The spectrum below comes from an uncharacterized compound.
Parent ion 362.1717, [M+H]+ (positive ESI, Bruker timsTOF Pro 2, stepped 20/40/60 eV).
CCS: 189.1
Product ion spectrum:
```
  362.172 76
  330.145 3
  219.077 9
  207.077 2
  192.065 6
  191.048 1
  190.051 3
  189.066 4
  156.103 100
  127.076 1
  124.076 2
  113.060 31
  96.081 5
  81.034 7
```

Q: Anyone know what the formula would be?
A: C18H23N3O5
Q: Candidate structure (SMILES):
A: COC(=O)C1CCN(Cc2nc3cc(OC)c(OC)cc3c(=O)[nH]2)CC1
